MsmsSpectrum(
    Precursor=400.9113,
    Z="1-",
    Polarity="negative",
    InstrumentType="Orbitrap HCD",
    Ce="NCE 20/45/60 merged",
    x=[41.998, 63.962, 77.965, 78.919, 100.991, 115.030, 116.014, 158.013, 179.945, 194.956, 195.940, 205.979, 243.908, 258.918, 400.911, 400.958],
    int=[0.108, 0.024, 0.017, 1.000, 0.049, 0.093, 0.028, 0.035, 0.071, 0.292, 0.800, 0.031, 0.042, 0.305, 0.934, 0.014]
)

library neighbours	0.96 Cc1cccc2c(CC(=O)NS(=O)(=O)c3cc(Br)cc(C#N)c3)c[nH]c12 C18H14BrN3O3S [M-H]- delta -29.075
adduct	[M-H]-
formula	C12H8BrClN4O3S
rdbe	10
smiles	Brc1cc(C#N)cc(S(=O)(=O)NC(=O)Cn2cc(Cl)cn2)c1
